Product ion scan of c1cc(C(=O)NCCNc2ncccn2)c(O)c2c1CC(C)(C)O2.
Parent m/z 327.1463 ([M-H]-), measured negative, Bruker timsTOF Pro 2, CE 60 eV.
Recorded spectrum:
strong (>30%): 94.042 [C4H4N3-]
medium (5-30%): 92.026 [C4H2N3-] 108.022 163.077 [C10H11O2-] 188.071 [C11H10NO2-]
weak (<5%): 122.037 147.044 [C9H7O2-] 148.054 218.083 [C12H12NO3-]
